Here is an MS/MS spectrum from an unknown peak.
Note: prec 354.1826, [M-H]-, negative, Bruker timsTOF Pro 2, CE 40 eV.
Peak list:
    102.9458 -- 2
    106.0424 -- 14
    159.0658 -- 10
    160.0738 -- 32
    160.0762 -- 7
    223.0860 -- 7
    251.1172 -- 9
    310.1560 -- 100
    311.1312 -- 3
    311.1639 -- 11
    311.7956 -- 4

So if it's [M-H]-, the molecule itself is 354.1826 + 1.0073 = 355.1899 Da.
Elemental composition C20H25N3O3 (+0.8 ppm, RDBE 10), picked from 43 formulas within 10 ppm.
Given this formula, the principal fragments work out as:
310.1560 C18H20N3O2-, loss of C2H4O
251.1172 C16H15N2O-, loss of C4H9NO2
223.0860 C14H11N2O-, loss of C6H13NO2
160.0762 C10H10NO-, loss of C10H14N2O2
106.0424 C5H4N3-, loss of C15H20O3
These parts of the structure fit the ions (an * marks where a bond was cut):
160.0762 *Oc1ccc2c(c1)CCCCN2*
Everything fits COc1ccc2c(c1)CCCCN2C(=O)c1n[nH]c2c1CC(C)OC2C, a C20H25N3O3 molecule.
